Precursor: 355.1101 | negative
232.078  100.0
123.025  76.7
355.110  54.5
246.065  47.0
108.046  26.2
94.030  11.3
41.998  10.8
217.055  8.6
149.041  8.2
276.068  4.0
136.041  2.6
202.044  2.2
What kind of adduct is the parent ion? [M-H]-. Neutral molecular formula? C19H17FN2O4. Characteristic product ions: 41.998 = cyanate. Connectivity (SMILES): Cn1cc(OCc2ccc(F)cc2)c(=O)cc1C(=O)NCc1ccco1. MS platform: Orbitrap ID-X. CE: NCE 20.
